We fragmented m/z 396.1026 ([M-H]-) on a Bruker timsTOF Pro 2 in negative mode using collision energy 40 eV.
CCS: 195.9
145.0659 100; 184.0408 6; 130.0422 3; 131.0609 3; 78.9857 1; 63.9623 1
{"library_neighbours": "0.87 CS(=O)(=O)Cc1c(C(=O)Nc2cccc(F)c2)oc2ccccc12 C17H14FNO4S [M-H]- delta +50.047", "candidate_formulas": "C20H19N3O4S (+0.6 ppm), C20H16FN3O5 (+6.2 ppm), C12H26ClFNO8P (+7.6 ppm); 162 CHNOPSFCl formulas within 10 ppm", "formula": "C20H19N3O4S", "fragments": "184.0408 C11H6NO2-", "groups": "amide, sulfone, benzene ring, furan, imidazole", "smiles": "Cn1c(CNC(=O)c2oc3ccccc3c2CS(C)(=O)=O)nc2ccccc21"}
